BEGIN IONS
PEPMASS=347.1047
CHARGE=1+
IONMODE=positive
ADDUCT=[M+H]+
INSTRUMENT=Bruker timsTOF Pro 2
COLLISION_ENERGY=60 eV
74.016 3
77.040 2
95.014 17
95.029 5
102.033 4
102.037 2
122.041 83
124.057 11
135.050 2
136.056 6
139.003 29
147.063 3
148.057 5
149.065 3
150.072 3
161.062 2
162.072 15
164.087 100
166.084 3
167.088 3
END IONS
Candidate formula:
C17H15FN2O5
Notes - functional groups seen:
carboxylic acid; amide; lactam; benzene ring; furan; aryl fluoride
Top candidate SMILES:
O=C(O)c1ccc(C(=O)NC2CCCN(c3ccccc3F)C2=O)o1
